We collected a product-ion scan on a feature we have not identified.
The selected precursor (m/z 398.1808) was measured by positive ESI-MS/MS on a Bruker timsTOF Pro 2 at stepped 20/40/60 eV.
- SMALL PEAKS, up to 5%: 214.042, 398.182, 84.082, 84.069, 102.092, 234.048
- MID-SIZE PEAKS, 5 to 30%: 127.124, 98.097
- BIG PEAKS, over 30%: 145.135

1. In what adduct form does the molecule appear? [M+H]+
2. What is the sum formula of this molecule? C18H22F3N5O2
3. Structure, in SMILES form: CC(O)CN1CCN(C(=O)Nc2cnn(-c3ccccc3)c2C(F)(F)F)CC1
